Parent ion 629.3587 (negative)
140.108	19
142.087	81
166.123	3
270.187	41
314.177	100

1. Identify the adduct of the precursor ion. [2M-H]-
2. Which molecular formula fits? C19H25NO3
3. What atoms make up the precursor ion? C38H49N2O6-
4. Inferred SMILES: c1ccc2c(c1)CCC(CC(=O)N1CCC(C(=O)O)C(C)C1)C2
5. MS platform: Bruker timsTOF Pro 2
6. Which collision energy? 60 eV
7. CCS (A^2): 266.4
